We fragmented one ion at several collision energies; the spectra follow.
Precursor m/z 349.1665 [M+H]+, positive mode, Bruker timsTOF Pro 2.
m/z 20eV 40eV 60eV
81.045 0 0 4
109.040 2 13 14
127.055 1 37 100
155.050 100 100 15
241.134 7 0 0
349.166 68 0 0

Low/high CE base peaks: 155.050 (C11H7O+) / 127.055 (C10H7+).
Fragment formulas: 155.050 C11H7O+; 127.055 C10H7+; 109.040 C5H5N2O+
Which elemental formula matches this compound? C20H20N4O2
Resolved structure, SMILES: Cc1nc(C(=O)N2CCN(C(=O)c3cccc4ccccc34)CC2)c[nH]1
